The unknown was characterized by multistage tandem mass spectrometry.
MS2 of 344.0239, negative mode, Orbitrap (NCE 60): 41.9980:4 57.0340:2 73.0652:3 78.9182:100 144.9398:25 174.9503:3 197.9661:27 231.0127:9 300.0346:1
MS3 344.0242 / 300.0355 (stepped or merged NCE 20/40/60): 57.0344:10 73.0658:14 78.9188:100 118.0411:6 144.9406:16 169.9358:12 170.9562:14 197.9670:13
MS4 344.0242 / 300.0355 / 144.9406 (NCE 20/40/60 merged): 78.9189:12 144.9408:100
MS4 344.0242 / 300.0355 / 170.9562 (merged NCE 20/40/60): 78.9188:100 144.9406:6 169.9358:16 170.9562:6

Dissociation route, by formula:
C12H15BrN3O4-, minus CO2 gives C11H15BrN3O2-, minus C8H13NO2 gives C3H2BrN2-
C12H15BrN3O4-, minus CO2 gives C11H15BrN3O2-, minus C6H11NO2 gives C5H4BrN2-
1. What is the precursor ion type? [M-H]-
2. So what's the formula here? C12H16BrN3O4
3. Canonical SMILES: n12c(nc(Br)c1C(=O)O)CN(C(=O)OC(C)(C)C)CC2
